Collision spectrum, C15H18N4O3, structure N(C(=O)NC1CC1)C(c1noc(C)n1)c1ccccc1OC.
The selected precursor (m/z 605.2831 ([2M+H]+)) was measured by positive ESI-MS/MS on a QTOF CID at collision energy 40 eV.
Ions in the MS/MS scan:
<mz>107.0499</mz><i>0.13</i>
<mz>136.0771</mz><i>0.05</i>
<mz>203.0822</mz><i>1.00</i>
<mz>220.1095</mz><i>0.02</i>
<mz>303.1449</mz><i>0.04</i>
Collision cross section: 245.6
